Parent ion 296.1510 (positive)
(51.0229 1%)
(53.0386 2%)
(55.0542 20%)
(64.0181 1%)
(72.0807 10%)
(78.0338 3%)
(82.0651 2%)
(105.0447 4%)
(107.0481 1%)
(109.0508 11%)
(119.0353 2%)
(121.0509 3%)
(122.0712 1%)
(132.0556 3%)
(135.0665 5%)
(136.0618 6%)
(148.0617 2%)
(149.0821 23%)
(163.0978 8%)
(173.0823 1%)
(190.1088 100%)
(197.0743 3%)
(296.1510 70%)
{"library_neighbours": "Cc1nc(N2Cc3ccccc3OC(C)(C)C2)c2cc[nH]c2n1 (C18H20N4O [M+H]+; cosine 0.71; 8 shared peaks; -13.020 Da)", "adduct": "[M+H]+", "formula": "C16H17N5O", "fragments": "190.1088 C9H12N5+, 136.0618 C5H6N5+, 121.0509 C5H5N4+, 72.0807 C4H10N+, 55.0542 C4H7+", "smiles": "CC1(C)CN(c2ncnc3[nH]ncc23)Cc2ccccc2O1", "name": "2,2-dimethyl-4-{1H-pyrazolo[3,4-d]pyrimidin-4-yl}-2,3,4,5-tetrahydro-1,4-benzoxazepine", "instrument": "Orbitrap ID-X, MSn scans merged into one pseudo-MS2", "collision_energy": "NCE 20/40/45/60 merged"}
